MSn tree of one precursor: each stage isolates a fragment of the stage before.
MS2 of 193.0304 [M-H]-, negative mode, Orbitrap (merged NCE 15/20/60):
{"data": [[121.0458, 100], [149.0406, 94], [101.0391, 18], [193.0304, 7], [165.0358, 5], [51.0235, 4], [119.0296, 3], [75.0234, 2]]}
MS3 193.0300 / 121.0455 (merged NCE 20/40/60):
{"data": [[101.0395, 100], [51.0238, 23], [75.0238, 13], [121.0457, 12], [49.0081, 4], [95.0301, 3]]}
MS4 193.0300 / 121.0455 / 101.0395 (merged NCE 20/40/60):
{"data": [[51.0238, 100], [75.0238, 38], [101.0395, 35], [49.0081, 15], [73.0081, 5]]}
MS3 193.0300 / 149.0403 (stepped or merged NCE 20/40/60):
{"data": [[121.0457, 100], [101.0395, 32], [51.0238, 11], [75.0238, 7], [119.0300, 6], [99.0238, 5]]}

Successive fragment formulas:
C10H6FO3-, minus C2O3 gives C8H6F-, minus FH gives C8H5-
C10H6FO3-, minus CO2 gives C9H6FO-
Give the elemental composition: C10H7FO3
What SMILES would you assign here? Cc1c(C(=O)O)oc2c(F)cccc12
